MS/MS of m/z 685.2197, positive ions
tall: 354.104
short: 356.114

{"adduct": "[2M+Na]+", "neutral_mass": "331.1144", "formula": "C14H16F3N3O3", "rdbe": "7", "instrument": "Bruker timsTOF Pro 2", "collision_energy": "20 eV", "ccs": "234.0"}
